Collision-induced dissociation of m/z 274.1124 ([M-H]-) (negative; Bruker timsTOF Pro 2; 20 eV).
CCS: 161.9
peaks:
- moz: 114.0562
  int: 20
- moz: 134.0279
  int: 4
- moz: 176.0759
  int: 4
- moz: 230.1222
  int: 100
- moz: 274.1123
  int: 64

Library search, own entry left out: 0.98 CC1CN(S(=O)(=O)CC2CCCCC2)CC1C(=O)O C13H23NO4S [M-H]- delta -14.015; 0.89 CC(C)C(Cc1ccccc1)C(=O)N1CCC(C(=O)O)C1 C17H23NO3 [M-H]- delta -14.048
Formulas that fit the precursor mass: C11H19FN3O2P (-0.8 ppm), C12H21NO4S (+2.0 ppm), C7H16F3N5O3 (-3.1 ppm), C14H23Cl2N (-3.9 ppm); 17 CHNOPSFCl formulas within 10 ppm
Molecular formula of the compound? C12H21NO4S
What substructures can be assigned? carboxylic acid; sulfonamide; pyrrolidine
Which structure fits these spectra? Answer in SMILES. O=C(O)C1CCN(S(=O)(=O)CC2CCCCC2)C1
